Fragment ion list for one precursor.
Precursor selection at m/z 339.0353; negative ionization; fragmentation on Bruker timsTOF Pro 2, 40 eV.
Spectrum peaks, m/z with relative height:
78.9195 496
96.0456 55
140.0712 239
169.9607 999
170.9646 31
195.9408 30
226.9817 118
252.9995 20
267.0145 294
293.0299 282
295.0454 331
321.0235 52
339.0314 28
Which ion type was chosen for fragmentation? [M-H]-. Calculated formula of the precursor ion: C14H16BrN2O3-. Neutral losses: CO2 (carbon dioxide) to 295.0454, CH2O2 (formic acid (or H2O + CO)) to 293.0299. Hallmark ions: 78.9195 = bromide. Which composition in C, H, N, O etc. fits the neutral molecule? C14H17BrN2O3. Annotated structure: CC1(C(=O)O)CCCN1CC(=O)Nc1ccc(Br)cc1.
